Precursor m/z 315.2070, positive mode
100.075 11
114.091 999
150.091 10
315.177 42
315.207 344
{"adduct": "[M+H]+", "neutral_mass": "314.1994", "formula": "C19H26N2O2", "fragments": "114.091 C6H12NO+", "groups": "amide; tertiary amine; benzene ring; morpholine", "smiles": "CC(C(=O)Nc1c2c(cc3c1CCC3)CCC2)N1CCOCC1", "instrument": "Orbitrap ID-X", "collision_energy": "NCE 20%"}
